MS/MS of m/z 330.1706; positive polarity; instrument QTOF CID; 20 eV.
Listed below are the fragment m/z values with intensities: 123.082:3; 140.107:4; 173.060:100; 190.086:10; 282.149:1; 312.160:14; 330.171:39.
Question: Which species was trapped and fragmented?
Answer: [M+H]+
Question: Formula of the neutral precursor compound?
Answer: C19H23NO4
Question: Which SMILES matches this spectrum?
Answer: CCc1ccc2occ(C(=O)NC3CC(O)C34CCOCC4)c2c1
